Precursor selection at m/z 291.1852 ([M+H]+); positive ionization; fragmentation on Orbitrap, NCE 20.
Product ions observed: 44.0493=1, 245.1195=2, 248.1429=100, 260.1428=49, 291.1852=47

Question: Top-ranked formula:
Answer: C20H22N2
Question: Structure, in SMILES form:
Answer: C1CN(C)CCC1=C1c2ccccc2CCc2cccnc21
Question: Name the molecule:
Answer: Azatadine
